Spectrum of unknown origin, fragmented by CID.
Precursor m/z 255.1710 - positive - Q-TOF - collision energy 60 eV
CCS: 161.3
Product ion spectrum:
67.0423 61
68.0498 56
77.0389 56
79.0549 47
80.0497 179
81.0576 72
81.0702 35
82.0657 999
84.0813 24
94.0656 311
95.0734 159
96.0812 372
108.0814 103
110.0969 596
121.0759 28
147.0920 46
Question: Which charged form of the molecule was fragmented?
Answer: [M+H]+
Question: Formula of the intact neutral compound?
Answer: C13H22N2O3
Question: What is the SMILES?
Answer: COCc1cc(CN2CCCC(C)(OC)C2)no1
